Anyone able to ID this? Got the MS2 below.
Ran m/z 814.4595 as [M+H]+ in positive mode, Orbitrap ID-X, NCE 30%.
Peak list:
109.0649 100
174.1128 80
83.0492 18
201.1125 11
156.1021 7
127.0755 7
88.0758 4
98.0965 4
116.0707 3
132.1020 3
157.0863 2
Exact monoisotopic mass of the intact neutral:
813.4511
Precursor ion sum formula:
C41H68NO15+
Assign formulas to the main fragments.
201.1125 C10H17O4+; 174.1128 C8H16NO3+; 156.1021 C8H14NO2+; 127.0755 C7H11O2+; 109.0649 C7H9O+; 98.0965 C6H12N+; 88.0758 C4H10NO+; 83.0492 C5H7O+
Note: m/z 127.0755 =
C7H11O2+
Lost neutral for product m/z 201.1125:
C31H51NO11
Which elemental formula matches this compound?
C41H67NO15
Determine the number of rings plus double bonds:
9
What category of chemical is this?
Carbohydrates and carbohydrate conjugates
Which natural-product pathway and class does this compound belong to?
Polyketides; Macrolides
Substructure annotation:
ester, lactone, aldehyde, alcohol, methoxy, tertiary amine
Q: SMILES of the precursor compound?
CCC(=O)OC1CC(=O)OC(C)CC=CC=CC(O)C(C)CC(CC=O)C(OC2OC(C)C(OC3CC(C)(O)C(OC(=O)CC)C(C)O3)C(N(C)C)C2O)C1OC
Which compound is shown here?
Midecamycin
Commonly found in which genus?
Streptomyces
